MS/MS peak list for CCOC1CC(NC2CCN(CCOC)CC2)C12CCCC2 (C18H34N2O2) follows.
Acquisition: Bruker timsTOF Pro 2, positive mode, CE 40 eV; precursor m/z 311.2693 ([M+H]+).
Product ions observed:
High at m/z 79.0542 [C6H7+] / 88.0757 [C4H10NO+] / 142.1234 [C8H16NO+].
Mid at m/z 77.0390 [C6H5+] / 81.0703 [C6H9+] / 82.0645 [C5H8N+] / 84.0806 [C5H10N+] / 98.0970 [C6H12N+] / 107.0860 [C8H11+] / 110.0972 [C7H12N+] / 111.0910 [C6H11N2+] / 112.1122 [C7H14N+] / 114.0921 [C6H12NO+] / 125.0962 [C8H13O+] / 153.1272 [C10H17O+] / 153.1394 [C9H17N2+] / 156.1261 [C8H16N2O+] / 185.1660 [C10H21N2O+] / 196.1696 [C12H22NO+] / 311.2699 [C18H35N2O2+].
CCS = 178.2
